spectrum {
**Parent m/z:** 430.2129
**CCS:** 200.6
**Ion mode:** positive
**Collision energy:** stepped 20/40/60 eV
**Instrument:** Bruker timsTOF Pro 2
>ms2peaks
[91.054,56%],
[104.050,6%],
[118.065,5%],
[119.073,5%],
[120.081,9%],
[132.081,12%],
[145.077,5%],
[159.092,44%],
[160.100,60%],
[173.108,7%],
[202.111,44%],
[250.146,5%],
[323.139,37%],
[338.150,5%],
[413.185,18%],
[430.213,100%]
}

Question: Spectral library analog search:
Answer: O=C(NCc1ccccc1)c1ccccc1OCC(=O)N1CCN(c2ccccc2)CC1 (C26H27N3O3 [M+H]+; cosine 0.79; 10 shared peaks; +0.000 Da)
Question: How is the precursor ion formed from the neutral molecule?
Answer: [M+H]+
Question: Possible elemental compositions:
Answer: C20H41Cl2NS2 (-0.3 ppm), C26H27N3O3 (+0.9 ppm), C18H37ClNO6P (+2.1 ppm), C18H34F3N3OS2 (-9.1 ppm), C20H32FN3O4S (-9.6 ppm); 109 CHNOPSFCl formulas within 10 ppm
Question: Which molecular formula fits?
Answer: C26H27N3O3
Question: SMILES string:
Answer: O=C(NCc1ccccc1)c1cccc(OCC(=O)N2CCN(c3ccccc3)CC2)c1
